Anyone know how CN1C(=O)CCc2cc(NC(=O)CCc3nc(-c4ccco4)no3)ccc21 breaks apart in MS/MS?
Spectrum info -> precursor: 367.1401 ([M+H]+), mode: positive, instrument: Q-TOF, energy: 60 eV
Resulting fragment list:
117.057,216 118.066,144 120.045,190 133.077,477 147.093,738 161.073,999 175.088,910 176.095,951 189.103,401 203.083,347
Ion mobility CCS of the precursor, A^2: 193.5
